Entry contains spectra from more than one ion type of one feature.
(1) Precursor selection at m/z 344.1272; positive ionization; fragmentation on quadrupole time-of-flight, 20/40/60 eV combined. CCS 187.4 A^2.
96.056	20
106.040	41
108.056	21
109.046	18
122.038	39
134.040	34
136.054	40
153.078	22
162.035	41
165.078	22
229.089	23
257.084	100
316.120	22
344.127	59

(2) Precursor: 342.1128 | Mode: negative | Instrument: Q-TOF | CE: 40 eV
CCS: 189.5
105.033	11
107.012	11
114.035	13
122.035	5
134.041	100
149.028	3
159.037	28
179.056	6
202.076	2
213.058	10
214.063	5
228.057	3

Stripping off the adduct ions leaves 343.1199 from 344.1272 as [M+H]+; 343.1201 from 342.1128 as [M-H]-.
formula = C15H14FN7O2
fragments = from the [M-H]- precursor, 179.056 C7H7N4O2-; 122.035 C5H4N3O-
smiles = CNC(=O)Cn1cc(NC(=O)c2cn(-c3ccc(F)cc3)nn2)cn1
